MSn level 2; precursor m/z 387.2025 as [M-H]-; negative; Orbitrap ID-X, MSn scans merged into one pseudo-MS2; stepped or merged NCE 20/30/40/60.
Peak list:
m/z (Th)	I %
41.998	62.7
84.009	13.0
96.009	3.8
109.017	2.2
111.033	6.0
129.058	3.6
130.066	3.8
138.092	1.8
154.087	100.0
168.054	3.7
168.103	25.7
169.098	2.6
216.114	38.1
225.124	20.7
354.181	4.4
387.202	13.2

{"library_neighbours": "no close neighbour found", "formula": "C20H28N4O4", "precursor_ion": "C20H27N4O4-", "diagnostic_ions": "41.998 = cyanate", "class": "Amino acids, peptides, and analogues", "smiles": "CNC(=O)C(Cc1c[nH]c2ccccc12)NC(=O)C(CC(=O)NO)CC(C)C", "name": "Ilomastat"}
